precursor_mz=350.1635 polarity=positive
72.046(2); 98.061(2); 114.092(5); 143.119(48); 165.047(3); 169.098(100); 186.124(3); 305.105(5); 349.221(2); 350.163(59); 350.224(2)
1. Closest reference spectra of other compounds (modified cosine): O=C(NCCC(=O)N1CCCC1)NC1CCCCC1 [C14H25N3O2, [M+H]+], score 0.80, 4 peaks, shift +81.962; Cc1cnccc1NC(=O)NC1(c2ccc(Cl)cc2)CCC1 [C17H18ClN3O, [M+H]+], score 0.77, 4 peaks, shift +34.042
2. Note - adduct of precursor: [M+H]+
3. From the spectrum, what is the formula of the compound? C18H24ClN3O2
4. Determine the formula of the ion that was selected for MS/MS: C18H25ClN3O2+
5. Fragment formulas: 169.098 C8H13N2O2+, 143.119 C7H15N2O+, 114.092 C6H12NO+
6. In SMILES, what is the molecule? CN(C)C(=O)C1CCN(C(=O)NC2CC(c3ccccc3Cl)C2)C1
7. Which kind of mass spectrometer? Bruker timsTOF Pro 2
8. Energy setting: 20 eV
9. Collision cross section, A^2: 188.6
